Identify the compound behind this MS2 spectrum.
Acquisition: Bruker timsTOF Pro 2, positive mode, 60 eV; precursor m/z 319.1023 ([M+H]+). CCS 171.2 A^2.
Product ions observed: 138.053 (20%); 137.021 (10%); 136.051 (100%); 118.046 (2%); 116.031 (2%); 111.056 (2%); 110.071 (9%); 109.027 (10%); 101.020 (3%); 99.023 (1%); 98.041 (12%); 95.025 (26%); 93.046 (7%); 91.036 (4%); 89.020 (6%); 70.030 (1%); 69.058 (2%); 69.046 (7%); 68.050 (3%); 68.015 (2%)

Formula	C12H13F3N4O3
Groups	carboxylic acid, urea, pyrrolidine, pyrimidine, trifluoromethyl
Smiles	Cc1nccc(NC(=O)N2CC(C(=O)O)C(C(F)(F)F)C2)n1
